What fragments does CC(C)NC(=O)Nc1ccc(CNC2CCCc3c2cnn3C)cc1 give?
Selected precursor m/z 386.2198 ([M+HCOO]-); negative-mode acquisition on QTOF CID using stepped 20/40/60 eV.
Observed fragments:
mz	Abundance
104.0499	17
150.1057	3
255.1621	72
340.2146	100
